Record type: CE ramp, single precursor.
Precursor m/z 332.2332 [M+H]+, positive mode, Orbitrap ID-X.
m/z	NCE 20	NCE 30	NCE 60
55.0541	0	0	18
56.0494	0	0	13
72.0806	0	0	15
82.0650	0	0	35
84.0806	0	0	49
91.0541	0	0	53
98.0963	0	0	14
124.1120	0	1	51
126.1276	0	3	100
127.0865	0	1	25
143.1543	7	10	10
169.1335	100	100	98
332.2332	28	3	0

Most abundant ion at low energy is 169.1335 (C9H17N2O+); at high energy it is 126.1276 (C8H16N+).
FRAGMENTS	169.1335 C9H17N2O+, 143.1543 C8H19N2+, 127.0865 C6H11N2O+, 126.1276 C8H16N+, 124.1120 C8H14N+, 98.0963 C6H12N+, 91.0541 C7H7+, 84.0806 C5H10N+
FORMULA	C19H29N3O2
SMILES	C1(C(C)NC(=O)NCC2CCN(CCC)C2)COc2ccccc21
